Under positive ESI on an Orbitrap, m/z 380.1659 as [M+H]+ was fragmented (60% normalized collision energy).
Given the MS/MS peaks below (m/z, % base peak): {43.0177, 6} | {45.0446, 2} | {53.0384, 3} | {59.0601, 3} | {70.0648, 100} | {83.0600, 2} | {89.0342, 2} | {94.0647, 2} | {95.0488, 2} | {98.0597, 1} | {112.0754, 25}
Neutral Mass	379.1591
Precursor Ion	C14H26N3O9+
Formula	C14H25N3O9
Groups	carboxylic acid, alcohol, primary amine
Smiles	CC1OC(OC2C(O)C(O)C(O)C(O)C2O)C(N)CC1N=C(N)C(=O)O
Name	Kasuminl
